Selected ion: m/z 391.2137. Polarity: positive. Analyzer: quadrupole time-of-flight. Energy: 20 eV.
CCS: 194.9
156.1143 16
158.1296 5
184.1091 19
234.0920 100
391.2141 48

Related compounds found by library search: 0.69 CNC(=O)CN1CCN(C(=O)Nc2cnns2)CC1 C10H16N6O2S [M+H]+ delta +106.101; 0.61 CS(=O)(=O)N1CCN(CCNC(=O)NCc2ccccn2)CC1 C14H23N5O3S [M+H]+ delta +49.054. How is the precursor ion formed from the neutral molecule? [M+H]+. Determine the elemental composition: C23H26N4O2. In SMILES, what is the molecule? CNC(=O)CN1CCN(C(=O)c2cc3ccccc3n2Cc2ccccc2)CC1.
